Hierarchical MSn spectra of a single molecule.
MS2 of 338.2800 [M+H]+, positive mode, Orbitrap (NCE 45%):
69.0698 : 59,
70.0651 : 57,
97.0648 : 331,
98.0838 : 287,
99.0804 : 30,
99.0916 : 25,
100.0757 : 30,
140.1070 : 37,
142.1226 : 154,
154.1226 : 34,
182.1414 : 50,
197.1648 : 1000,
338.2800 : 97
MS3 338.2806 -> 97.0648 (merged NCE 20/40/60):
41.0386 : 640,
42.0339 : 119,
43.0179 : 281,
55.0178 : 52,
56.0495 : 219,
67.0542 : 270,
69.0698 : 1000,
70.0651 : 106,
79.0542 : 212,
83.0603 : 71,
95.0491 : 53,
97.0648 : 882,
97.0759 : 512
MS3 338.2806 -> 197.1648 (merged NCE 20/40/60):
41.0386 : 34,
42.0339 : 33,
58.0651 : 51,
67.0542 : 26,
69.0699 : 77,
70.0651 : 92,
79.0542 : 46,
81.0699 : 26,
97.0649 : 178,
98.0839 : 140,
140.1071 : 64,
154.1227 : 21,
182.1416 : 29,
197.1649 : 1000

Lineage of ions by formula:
C19H36N3O2+ -(C13H27N3O)-> C6H9O+
C19H36N3O2+ -(C8H15NO)-> C11H21N2O+
FORMULA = C19H35N3O2
SMILES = CC1CCCC(NC(=O)CN2CCN(CCC3CCOC3)CC2)C1
